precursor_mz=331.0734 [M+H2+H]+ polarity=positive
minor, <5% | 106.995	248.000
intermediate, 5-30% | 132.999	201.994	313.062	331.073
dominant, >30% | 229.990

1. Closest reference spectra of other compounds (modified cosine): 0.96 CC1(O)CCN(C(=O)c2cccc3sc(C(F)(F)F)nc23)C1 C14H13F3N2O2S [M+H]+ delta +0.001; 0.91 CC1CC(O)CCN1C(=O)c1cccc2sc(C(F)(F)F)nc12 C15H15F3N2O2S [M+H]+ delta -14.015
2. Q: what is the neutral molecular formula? C16H12N2O4S
3. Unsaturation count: 12
4. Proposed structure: O=C1COc2cccc(OCc3csc(-c4ccco4)n3)c2N1
5. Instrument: Bruker timsTOF Pro 2
6. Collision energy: 20/40/60 eV combined
